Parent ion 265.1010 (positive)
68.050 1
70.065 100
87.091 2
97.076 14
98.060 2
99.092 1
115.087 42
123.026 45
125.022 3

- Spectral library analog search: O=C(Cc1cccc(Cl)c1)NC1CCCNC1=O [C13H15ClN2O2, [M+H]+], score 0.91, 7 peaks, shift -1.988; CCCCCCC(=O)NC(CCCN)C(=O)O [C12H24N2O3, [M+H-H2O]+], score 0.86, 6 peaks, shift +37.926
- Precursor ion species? [M+H]+
- Proposed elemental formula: C13H16N2O2S
- Main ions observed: 123.026 C7H7S+; 115.087 C5H11N2O+; 97.076 C5H9N2+; 70.065 C4H8N+
- What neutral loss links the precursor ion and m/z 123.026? C6H10N2O2
- What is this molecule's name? N-(2-oxopiperidin-3-yl)-2-(phenylsulfanyl)acetamide
- Tentative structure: O=C(CSc1ccccc1)NC1CCCNC1=O
- Which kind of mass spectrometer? Bruker timsTOF Pro 2
- Which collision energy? 40 eV
- Collision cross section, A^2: 157.1
